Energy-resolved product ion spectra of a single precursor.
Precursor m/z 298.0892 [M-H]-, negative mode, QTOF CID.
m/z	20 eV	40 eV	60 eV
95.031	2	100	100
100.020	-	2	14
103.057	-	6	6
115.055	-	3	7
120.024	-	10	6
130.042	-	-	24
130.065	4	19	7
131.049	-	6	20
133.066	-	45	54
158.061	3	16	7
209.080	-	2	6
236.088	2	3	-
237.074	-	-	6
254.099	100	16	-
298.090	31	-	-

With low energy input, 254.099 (C16H13FNO-) is the prominent product ion; with high energy input, 95.031 (C6H4F-) is.
{"fragments": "254.099 C16H13FNO-; 158.061 C10H8NO-; 133.066 C9H9O-; 131.049 C9H7O-; 130.065 C9H8N-; 130.042 C9H6O-; 120.024 C7H3FN-; 95.031 C6H4F-", "formula": "C17H14FNO3", "smiles": "O=C(O)c1cccc2c1CCN(C(=O)c1ccc(F)cc1)C2", "name": "2-(4-fluorobenzoyl)-1,2,3,4-tetrahydroisoquinoline-5-carboxylic acid"}
